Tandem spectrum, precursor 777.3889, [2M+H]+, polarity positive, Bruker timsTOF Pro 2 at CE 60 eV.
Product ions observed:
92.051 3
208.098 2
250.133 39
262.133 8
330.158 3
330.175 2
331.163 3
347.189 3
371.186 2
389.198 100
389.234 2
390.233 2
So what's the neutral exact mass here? 388.1899. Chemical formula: C23H24N4O2. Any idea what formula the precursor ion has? C46H49N8O4+. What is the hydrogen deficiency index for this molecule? 14. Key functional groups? amide, benzene ring, pyrrolidine, pyrazole. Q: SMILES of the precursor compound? CC(=O)N1CCC(C(=O)Nc2cc(-c3ccc(C)cc3)nn2-c2ccccc2)C1.
